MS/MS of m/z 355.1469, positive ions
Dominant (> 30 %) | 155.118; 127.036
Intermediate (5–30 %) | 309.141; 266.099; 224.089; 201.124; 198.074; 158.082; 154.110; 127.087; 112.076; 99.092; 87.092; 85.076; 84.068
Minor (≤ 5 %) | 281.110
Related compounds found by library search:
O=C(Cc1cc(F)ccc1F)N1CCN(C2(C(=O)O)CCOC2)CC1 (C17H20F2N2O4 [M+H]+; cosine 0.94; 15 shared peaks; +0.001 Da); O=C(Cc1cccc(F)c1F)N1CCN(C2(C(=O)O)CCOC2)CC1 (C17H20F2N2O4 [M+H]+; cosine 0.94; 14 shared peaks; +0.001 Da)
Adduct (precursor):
[M+H]+
MolecularFormula:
C17H20F2N2O4
Losses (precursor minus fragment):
CH2O2 (formic acid (or H2O + CO)) to 309.141
What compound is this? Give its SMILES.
O=C(Cc1ccc(F)c(F)c1)N1CCN(C2(C(=O)O)CCOC2)CC1
Q: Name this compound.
3-{4-[2-(3,4-difluorophenyl)acetyl]piperazin-1-yl}oxolane-3-carboxylic acid
Instrument:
Bruker timsTOF Pro 2
CE:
40 eV
CCS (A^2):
173.7
